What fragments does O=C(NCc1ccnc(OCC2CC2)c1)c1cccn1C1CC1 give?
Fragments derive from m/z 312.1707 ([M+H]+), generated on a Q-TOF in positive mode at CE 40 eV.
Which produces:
m/z	Int.	label
77.040	5	C6H5+
79.056	10
80.051	31	C5H6N+
91.055	3	C7H7+
93.058	10	C6H7N+
94.030	2	C5H4NO+
106.066	48	C7H8N+
108.045	12	C6H6NO+
108.082	100	C7H10N+
120.082	13	C8H10N+
123.056	9	C6H7N2O+
133.040	4	C7H5N2O+
134.061	70	C8H8NO+
148.076	5	C9H10NO+
151.051	25	C7H7N2O2+
165.103	16	C9H13N2O+
258.124	4	C14H16N3O2+
Collision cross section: 179.1
